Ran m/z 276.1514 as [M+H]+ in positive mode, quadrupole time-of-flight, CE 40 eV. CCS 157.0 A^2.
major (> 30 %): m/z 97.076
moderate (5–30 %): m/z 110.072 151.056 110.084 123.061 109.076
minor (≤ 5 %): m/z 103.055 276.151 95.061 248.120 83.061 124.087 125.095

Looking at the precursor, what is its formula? C15H19FN3O+. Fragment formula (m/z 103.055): C8H7+. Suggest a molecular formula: C15H18FN3O. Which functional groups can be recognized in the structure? secondary amine; benzene ring; imidazole; aryl fluoride. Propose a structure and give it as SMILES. Cc1ncc(CNC2CCOc3ccc(F)cc32)n1C.
